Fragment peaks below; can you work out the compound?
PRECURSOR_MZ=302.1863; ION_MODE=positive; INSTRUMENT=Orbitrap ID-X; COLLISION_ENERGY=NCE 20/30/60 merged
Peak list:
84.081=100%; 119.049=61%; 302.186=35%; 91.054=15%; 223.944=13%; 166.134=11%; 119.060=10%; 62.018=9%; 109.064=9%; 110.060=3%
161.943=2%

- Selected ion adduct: [M+H]+
- Formula: C17H23N3O2
- Identify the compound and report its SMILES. Cc1ccc(C(=O)N2CCN(C(=O)CN3CCCC3)C2)cc1
